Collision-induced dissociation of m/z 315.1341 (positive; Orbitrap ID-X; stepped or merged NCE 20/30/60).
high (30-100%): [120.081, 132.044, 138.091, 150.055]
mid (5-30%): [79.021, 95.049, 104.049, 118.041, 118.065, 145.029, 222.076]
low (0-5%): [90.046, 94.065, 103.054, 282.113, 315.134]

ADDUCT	[M+H]+
NEUTRAL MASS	314.1267
PRECURSOR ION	C17H19N2O4+
FORMULA	C17H18N2O4
CLASS	Benzene and substituted derivatives / Phenylacetamides
GROUPS	amide, alcohol, benzene ring
NAME	HPOB
SMILES	O=C(NO)c1ccc(CC(=O)N(CCO)c2ccccc2)cc1
